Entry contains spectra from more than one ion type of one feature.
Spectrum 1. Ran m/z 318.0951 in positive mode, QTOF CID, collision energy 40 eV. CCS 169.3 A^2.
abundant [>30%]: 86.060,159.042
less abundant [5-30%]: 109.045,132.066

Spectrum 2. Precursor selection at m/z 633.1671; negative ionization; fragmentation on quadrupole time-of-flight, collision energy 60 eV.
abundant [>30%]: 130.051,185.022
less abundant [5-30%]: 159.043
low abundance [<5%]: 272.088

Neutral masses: 317.0878 from 318.0951 as [M+H]+; 317.0872 from 633.1671 as [2M-H]-.
Formula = C14H14F3NO4
Fragments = from the [2M-H]- precursor, 185.022 C9H4F3O-, 159.043 C8H6F3-, 130.051 C5H8NO3-
Smiles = O=C(O)C1COCCN1C(=O)Cc1ccc(C(F)(F)F)cc1
